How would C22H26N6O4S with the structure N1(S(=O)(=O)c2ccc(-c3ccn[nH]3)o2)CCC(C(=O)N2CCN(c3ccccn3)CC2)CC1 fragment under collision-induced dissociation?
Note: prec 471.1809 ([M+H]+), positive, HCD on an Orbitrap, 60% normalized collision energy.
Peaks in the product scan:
strong (>30%): 82.0649 121.0759 147.0916 149.0345 164.1183 197.0016
medium (5-30%): 84.0806 95.0238 105.0445 110.0599 112.0756 147.0553 162.1026 226.0284
weak (<5%): 95.0602 119.0603 121.0393 133.0395 134.0474 216.1136
